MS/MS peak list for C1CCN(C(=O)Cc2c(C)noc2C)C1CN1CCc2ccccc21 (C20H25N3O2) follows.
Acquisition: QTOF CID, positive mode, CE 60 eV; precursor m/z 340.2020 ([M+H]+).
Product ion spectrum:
221.129(17) "C12H17N2O2+"
180.103(9) "C10H14NO2+"
118.065(10) "C8H8N+"
110.061(47) "C6H8NO+"
97.029(9)
84.081(100) "C5H10N+"
82.066(14) "C5H8N+"
68.050(40) "C4H6N+"
CCS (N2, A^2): 181.8
